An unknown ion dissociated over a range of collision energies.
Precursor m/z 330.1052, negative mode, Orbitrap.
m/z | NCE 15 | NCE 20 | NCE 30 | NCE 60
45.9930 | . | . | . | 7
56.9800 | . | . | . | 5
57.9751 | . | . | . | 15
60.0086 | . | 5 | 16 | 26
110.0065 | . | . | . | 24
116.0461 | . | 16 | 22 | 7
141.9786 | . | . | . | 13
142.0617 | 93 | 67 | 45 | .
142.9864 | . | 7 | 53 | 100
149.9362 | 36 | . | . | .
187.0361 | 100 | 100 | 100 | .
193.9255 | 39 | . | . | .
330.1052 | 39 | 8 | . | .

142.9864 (C5H5NS2-) becomes the base peak at high energy, while 187.0361 (C7H11N2S2-) holds that role at low energy.
- In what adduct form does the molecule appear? [M-H]-
- Which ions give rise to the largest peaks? 187.0361 C7H11N2S2-, 142.9864 C5H5NS2-, 142.0617 C5H8N3O2-, 141.9786 C5H4NS2-, 116.0461 C3H6N3O2-, 110.0065 C5H4NS-
- Top-ranked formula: C12H21N5O2S2
- Which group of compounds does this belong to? Organoheterocyclic compounds > Azoles > Thiazoles
- Inferred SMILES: CNC(=C[N+](=O)[O-])NCCSCc1csc(CN(C)C)n1
- Common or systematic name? Axid Ar
